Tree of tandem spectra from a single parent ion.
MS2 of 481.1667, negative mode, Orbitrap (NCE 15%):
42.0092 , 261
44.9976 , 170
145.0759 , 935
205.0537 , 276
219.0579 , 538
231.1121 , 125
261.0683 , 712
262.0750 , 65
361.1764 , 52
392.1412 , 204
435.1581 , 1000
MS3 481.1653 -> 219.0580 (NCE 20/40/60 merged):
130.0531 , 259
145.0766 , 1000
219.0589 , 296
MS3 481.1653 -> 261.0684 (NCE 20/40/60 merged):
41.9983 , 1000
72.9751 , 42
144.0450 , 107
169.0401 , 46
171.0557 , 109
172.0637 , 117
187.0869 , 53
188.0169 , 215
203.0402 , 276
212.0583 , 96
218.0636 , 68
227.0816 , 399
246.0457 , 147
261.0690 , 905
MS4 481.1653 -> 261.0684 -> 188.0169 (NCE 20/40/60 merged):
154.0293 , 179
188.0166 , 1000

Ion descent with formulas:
C23H25N6O4S- -(C14H16NO4)-> C9H9N5S-
State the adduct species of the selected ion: [M+HCOO]-
Composition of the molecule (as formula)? C22H24N6O2S
What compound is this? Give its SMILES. C(=O)(CSc1nnnn1-c1ccccc1CC)NCCc1c[nH]c2cc(OC)ccc12
Identity: 2-[1-(2-ethylphenyl)tetrazol-5-yl]sulfanyl-N-[2-(6-methoxy-1H-indol-3-yl)ethyl]acetamide
